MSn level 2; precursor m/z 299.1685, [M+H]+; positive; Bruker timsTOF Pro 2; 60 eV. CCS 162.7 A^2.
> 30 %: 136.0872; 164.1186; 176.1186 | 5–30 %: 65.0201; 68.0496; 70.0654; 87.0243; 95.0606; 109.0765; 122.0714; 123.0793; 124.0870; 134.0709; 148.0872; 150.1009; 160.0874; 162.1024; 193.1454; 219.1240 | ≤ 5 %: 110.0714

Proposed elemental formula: C14H20F2N4O
PRECURSOR_FORMULA: C14H21F2N4O+
Exercise: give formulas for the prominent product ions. 176.1186 C10H14N3+; 164.1186 C9H14N3+; 162.1024 C9H12N3+; 148.0872 C8H10N3+; 136.0872 C7H10N3+
Give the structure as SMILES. CC(F)(F)CC(=O)N1CCCC(c2nnc3n2CCC3)C1
